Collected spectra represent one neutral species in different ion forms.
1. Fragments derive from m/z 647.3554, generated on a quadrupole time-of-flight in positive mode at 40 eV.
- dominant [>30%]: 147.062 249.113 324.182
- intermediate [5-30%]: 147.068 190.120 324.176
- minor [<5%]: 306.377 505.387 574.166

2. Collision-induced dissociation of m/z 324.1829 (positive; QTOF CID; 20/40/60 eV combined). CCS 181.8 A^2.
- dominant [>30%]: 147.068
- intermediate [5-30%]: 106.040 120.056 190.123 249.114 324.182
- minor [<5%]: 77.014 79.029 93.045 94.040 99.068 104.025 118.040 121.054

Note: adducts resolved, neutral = 323.1741 from 647.3554 as [2M+H]+, 323.1756 from 324.1829 as [M+H]+.
Question: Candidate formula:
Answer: C18H21N5O
Question: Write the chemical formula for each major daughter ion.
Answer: from the [2M+H]+ precursor, 324.182 C18H22N5O+, 249.113 C15H13N4+, 147.068 C7H7N4+
Question: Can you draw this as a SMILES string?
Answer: CN(CC1OCCN(C)C1c1ccccc1)c1cnc(C#N)cn1
